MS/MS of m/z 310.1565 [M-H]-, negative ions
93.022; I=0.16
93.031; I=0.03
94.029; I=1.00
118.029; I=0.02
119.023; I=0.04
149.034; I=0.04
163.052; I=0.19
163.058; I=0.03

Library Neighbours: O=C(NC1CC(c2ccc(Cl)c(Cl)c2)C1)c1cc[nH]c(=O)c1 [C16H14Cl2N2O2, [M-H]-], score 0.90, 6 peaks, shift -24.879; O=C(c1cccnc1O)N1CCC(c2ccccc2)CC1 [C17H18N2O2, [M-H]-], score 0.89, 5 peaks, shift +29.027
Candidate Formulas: C9H23FN7O2P (+0.9 ppm), C18H21N3O2 (+1.3 ppm), C11H18FN9O (+6.2 ppm); 26 CHNOPSFCl formulas within 10 ppm
Formula: C18H21N3O2
Smiles: CC(c1ccccc1)N1CCC(NC(=O)c2ccc(O)nc2)C1
Instrument: Bruker timsTOF Pro 2
Collision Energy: 60 eV
Ccs: 189.2
